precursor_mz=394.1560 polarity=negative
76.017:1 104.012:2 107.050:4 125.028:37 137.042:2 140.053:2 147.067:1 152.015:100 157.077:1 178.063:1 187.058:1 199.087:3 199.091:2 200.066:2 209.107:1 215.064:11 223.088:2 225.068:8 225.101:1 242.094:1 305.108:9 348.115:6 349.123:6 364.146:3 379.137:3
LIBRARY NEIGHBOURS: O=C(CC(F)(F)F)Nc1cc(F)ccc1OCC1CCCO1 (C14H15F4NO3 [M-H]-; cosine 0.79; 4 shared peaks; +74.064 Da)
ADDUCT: [M-H]-
CANDIDATE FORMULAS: C22H22FN3O3 (-3.1 ppm), C13H25N5O9 (-4.9 ppm), C14H26ClF4N3O3 (+8.6 ppm), C10H25ClF3N9S (+9.7 ppm); 99 CHNOPSFCl formulas within 10 ppm
FORMULA: C22H22FN3O3
GROUPS: amide, methoxy, benzene ring, pyrazole, aryl fluoride
SMILES: COc1ccc(NC(=O)C2CCOC2c2ccnn2Cc2ccccc2)cc1F
INSTRUMENT: Bruker timsTOF Pro 2
COLLISION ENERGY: 40 eV
CCS: 205.3
